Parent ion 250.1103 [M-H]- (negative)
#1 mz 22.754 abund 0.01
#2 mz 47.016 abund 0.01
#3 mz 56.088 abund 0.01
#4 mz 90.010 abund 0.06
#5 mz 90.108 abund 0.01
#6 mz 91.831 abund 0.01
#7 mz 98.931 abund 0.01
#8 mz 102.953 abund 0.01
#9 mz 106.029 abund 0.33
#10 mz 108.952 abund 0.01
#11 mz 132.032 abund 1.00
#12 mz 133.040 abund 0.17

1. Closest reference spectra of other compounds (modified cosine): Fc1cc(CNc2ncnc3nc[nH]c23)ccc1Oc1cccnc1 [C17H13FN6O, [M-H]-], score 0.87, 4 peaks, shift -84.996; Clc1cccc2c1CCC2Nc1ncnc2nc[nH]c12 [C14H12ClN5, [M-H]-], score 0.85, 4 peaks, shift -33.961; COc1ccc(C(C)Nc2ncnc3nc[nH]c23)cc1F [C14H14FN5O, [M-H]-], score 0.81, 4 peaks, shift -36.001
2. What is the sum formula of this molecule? C14H13N5
3. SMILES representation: c1ccc2c(c1)CCC2Nc1ncnc2nc[nH]c12
4. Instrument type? Bruker timsTOF Pro 2
5. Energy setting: 60 eV
6. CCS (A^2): 169.6
